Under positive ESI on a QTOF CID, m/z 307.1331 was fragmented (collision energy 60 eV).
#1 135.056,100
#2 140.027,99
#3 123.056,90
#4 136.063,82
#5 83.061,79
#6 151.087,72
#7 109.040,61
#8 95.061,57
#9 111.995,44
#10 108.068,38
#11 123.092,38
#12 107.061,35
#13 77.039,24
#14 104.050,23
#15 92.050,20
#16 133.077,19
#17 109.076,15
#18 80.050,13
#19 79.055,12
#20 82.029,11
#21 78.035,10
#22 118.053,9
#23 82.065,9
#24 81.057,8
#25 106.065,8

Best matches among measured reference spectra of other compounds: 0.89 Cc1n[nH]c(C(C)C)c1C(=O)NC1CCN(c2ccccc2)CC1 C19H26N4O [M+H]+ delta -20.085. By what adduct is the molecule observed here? [M+H]+. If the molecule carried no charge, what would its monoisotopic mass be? 306.1247. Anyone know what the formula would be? C15H19ClN4O. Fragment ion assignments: 151.087 C8H11N2O+, 140.027 C7H7ClN+, 135.056 C7H7N2O+, 123.092 C7H11N2+, 111.995 C5H3ClN+, 109.040 C5H5N2O+, 108.068 C6H8N2+, 83.061 C4H7N2+. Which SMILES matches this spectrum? Cc1n[nH]c(C(C)C)c1C(=O)NC(C)c1ccc(Cl)cn1.
